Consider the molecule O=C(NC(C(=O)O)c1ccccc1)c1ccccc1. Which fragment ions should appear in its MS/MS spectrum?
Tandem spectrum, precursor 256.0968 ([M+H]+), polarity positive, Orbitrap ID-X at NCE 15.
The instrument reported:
strong (>30%): 105.033 [C7H5O+] 106.065 [C7H8N+]
medium (5-30%): 210.091 [C14H12NO+]
weak (<5%): 256.096 [C15H14NO3+] 135.044 [C8H7O2+] 122.060 [C7H8NO+]
